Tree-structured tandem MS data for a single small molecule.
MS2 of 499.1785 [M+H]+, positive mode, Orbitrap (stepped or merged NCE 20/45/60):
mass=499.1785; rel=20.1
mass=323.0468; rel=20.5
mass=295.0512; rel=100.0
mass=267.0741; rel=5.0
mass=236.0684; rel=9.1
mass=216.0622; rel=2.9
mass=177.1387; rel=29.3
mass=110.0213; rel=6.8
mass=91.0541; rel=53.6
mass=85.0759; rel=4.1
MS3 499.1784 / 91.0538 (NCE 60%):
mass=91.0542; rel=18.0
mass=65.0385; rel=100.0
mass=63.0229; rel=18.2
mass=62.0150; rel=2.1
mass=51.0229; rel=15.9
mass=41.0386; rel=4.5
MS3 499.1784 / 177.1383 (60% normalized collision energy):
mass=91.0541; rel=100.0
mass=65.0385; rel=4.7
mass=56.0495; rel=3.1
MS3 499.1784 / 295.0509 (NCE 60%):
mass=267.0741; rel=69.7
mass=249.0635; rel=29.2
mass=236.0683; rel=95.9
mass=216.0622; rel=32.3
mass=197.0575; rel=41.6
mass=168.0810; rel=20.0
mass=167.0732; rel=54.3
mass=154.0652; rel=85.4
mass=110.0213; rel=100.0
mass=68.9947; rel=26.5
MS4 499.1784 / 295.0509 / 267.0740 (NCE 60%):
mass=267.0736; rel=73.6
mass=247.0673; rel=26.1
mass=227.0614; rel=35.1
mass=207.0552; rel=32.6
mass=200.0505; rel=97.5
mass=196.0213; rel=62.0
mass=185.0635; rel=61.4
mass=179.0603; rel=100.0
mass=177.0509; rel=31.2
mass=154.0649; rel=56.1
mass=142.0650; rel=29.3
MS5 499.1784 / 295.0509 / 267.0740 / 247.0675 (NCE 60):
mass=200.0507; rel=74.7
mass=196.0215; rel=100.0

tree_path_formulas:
C26H26F3N4OS+, minus C19H19F3N4OS gives C7H7+
C26H26F3N4OS+, minus C15H9F3N2OS gives C11H17N2+
C26H26F3N4OS+, minus C12H16N2O gives C14H10F3N2S+
formula	C26H25F3N4OS
smiles	O=C(CSc1nc2c(c(C(F)(F)F)n1)CCc1ccccc1-2)N1CCN(Cc2ccccc2)CC1
